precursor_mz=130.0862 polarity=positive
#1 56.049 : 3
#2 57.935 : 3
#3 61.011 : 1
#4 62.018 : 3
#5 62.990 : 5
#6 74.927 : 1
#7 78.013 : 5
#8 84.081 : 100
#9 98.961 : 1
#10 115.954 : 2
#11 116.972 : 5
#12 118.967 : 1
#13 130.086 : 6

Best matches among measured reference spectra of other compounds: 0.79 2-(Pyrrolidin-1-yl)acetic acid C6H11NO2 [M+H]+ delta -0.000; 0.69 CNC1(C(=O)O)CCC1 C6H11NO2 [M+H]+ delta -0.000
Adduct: [M+H]+
Neutral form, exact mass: 129.0790
Neutral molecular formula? C6H11NO2
Are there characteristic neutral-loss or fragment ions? 84.081 = tetrahydropyridinium (piperidine type)
What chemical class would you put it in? Amino acids, peptides, and analogues
Functional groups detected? carboxylic acid; secondary amine; piperidine
Name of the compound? L-pipecolate
SMILES: O=C(O)C1CCCCN1
Instrument: Orbitrap ID-X
CE: NCE 30
